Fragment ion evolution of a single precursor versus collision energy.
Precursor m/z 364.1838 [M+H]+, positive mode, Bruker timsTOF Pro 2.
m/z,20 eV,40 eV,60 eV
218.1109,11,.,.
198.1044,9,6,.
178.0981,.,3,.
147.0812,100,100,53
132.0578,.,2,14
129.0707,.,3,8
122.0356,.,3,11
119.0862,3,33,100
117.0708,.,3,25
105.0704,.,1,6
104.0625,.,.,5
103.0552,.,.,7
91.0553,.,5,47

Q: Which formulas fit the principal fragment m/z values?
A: 218.1109 C9H14F2N3O+
Q: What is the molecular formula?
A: C19H23F2N3O2
Q: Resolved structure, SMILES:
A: Cc1cccc2c1OCCC2NC(=O)c1cnn(CC(C)C)c1C(F)F
